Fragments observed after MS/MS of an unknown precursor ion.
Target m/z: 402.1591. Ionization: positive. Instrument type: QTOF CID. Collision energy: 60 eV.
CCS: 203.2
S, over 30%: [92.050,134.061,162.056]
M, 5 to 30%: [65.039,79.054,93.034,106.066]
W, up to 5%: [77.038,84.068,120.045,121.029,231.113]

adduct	[M+H]+
formula	C21H24ClN3O3
name	N-(3-{4-[2-(4-chlorophenoxy)ethyl]piperazine-1-carbonyl}phenyl)acetamide
smiles	CC(=O)Nc1cccc(C(=O)N2CCN(CCOc3ccc(Cl)cc3)CC2)c1
